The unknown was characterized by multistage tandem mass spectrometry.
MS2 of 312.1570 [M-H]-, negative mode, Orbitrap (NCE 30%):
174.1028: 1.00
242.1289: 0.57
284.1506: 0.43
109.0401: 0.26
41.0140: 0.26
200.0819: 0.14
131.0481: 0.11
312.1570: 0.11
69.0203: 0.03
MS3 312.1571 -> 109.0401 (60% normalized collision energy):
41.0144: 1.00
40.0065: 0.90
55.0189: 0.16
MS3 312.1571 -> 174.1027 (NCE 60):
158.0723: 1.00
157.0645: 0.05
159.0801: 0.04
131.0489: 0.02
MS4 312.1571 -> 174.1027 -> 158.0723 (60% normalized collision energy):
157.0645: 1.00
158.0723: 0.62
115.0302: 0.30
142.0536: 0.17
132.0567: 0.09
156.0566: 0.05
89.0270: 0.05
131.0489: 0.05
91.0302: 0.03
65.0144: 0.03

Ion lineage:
C15H18N7O- -(C5H6N4O)-> C10H12N3- -(CH4)-> C9H8N3-
formula: C15H19N7O
smiles: CC(C)c1nc2ccc(NC(=O)CCCn3cnnn3)cc2[nH]1
